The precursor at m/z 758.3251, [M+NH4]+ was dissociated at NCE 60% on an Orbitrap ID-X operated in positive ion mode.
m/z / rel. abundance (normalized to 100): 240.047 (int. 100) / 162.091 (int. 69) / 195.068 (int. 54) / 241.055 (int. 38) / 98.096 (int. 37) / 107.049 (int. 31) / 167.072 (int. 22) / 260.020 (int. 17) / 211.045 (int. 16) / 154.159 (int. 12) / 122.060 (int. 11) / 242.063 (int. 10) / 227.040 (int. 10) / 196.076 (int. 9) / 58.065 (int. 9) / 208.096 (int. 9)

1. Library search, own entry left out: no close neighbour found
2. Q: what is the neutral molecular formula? C37H48N4O8S2
3. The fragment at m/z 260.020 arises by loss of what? C24H42N4O7
4. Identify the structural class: Carboxylic acids and derivatives / Amino acids, peptides, and analogues
5. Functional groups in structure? carboxylic acid; amide; phenol; aniline nitrogen; sulfonamide; thioether; benzene ring
6. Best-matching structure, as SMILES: CCCCC1(CCCC)CN(c2ccccc2)c2cc(SC)c(OCC(=O)NC(C(=O)NC(CC)C(=O)O)c3ccc(O)cc3)cc2S(=O)(=O)N1
7. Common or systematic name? Odevixibat
